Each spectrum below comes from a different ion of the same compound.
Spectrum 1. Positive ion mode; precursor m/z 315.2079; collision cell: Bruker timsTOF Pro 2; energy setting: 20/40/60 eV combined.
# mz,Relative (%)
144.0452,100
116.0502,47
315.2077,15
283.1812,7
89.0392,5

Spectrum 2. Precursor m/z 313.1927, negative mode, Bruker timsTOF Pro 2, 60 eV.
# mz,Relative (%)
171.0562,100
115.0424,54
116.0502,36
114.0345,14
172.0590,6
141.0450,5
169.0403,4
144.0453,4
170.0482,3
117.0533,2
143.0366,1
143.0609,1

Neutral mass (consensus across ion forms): 314.2006 from 315.2079 as [M+H]+; 314.2000 from 313.1927 as [M-H]-
Empirical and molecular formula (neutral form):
C19H26N2O2
Main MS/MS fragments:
from the [M+H]+ precursor, 283.1812 C18H23N2O+; 144.0452 C9H6NO+; 116.0502 C8H6N+
In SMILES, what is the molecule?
COCCC1(CNC(=O)c2ccc3cc[nH]c3c2)CCCCC1
Identify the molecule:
N-{[1-(2-methoxyethyl)cyclohexyl]methyl}-1H-indole-6-carboxamide
